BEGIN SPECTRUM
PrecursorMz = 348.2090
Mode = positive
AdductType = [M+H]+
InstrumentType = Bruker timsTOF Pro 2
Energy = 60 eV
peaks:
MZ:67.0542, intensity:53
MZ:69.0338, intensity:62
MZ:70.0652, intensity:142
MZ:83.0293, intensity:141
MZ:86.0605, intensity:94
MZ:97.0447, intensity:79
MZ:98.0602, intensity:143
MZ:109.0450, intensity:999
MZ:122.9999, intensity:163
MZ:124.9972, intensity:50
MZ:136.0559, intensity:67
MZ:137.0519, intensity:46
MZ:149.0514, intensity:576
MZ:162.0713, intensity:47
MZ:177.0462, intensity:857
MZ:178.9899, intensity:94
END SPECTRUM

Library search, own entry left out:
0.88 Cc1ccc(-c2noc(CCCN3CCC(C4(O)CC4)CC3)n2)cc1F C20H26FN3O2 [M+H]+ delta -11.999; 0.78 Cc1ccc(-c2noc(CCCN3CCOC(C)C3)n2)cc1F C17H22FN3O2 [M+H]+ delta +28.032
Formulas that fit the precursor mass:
C19H26FN3O2 (+2.4 ppm), C9H24F3N9O2 (+3.5 ppm), C22H25N3O (+5.6 ppm); 28 CHNOPSFCl formulas within 10 ppm
Which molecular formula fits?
C19H26FN3O2
Telltale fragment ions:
109.0450 = fluorobenzyl
Report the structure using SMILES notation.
Cc1ccc(-c2noc(CCCN3CCCC(CO)CC3)n2)cc1F
